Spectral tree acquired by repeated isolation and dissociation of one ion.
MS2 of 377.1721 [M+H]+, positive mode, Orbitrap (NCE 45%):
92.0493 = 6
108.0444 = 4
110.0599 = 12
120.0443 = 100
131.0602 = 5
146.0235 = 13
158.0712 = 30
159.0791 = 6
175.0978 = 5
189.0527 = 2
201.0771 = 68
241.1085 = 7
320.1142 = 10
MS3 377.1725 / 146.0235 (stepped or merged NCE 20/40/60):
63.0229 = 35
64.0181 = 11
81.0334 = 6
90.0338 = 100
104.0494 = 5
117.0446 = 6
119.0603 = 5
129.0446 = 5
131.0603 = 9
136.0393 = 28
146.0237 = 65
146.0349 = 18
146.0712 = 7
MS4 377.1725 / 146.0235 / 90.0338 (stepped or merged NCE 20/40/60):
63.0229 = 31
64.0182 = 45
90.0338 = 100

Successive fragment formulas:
C20H21N6O2+, minus C12H17N5 gives C8H4NO2+, minus C2O2 gives C6H4N+
1. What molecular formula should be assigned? C20H20N6O2
2. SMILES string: N(Cc1cccnc1-n1ccnc1)C(=O)Nc1cccc(C(=O)NC2CC2)c1
